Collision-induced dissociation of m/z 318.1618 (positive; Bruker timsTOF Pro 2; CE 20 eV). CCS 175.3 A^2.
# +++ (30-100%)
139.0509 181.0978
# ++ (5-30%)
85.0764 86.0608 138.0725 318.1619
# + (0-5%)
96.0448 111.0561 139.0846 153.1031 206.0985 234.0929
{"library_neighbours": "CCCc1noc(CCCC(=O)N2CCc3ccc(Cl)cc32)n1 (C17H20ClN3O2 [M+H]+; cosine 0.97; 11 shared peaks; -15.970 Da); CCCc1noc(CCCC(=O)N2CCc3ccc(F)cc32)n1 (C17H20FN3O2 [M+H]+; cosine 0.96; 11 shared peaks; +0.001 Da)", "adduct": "[M+H]+", "candidate_formulas": "C18H24NO2P (+0.2 ppm), C17H20FN3O2 (+1.8 ppm), C20H19N3O (+5.4 ppm); 29 CHNOPSFCl formulas within 10 ppm", "formula": "C17H20FN3O2", "rdbe": "9", "smiles": "C(CC(=O)N1CCc2c(F)cccc21)Cc1nc(CCC)no1"}
